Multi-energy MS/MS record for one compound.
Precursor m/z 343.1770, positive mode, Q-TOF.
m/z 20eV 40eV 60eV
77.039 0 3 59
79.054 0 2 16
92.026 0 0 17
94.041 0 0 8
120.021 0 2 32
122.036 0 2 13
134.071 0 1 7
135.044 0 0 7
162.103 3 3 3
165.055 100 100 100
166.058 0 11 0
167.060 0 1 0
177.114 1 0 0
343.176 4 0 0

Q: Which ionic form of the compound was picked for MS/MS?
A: [M+H]+
Q: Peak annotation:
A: 165.055 C9H9O3+; 92.026 C4H2N3+; 79.054 C6H7+; 77.039 C6H5+
Q: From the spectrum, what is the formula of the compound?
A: C18H22N4O3
Q: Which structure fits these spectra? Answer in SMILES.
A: COc1cc(CNC2CCCN(c3ncccn3)C2)cc2c1OCO2
Q: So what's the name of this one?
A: N-[(7-methoxy-1,3-dioxaindan-5-yl)methyl]-1-(pyrimidin-2-yl)piperidin-3-amine
